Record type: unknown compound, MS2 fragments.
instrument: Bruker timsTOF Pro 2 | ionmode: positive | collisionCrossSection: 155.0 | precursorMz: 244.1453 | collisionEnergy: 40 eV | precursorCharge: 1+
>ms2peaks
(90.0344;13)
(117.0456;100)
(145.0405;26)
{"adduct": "[M+H]+", "neutral_mass": "243.1372", "precursor_ion": "C14H18N3O+", "formula": "C14H17N3O", "smiles": "CC1(C)CC1(C)NC(=O)c1cc2cccn2cn1"}
